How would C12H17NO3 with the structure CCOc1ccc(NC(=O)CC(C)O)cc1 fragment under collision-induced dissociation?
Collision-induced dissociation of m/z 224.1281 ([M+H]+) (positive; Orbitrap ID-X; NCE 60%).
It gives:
80.049 2
81.033 14
108.044 100
110.060 4
136.075 3
